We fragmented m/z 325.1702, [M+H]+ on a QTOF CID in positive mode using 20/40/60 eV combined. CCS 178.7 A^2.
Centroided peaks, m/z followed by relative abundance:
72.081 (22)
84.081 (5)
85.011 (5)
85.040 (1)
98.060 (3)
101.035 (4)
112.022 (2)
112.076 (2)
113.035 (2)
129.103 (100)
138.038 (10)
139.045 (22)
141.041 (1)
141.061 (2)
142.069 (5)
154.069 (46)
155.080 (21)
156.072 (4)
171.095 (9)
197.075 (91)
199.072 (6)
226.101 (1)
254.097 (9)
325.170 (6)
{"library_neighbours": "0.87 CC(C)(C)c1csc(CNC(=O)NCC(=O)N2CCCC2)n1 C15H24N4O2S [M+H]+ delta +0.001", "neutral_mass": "324.1620", "formula": "C15H24N4O2S", "fragments": "197.075 C9H13N2OS+; 154.069 C8H12NS+; 129.103 C6H13N2O+", "rdbe": "6", "smiles": "CC(C)c1nc(CCNC(=O)NCC(=O)N2CCCC2)cs1"}
